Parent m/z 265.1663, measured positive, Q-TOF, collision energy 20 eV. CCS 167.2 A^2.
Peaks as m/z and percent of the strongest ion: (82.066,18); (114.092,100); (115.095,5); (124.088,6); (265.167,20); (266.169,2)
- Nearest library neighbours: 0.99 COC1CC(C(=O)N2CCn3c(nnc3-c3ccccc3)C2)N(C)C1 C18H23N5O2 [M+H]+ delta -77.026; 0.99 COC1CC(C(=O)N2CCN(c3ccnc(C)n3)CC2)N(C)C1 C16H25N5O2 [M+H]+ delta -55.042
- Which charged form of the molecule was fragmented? [M+H]+
- what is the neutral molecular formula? C13H20N4O2
- Which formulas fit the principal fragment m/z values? 124.088 C6H10N3+, 114.092 C6H12NO+, 82.066 C5H8N+
- Resolved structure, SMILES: CCc1ncc(NC(=O)C2CC(OC)CN2C)cn1
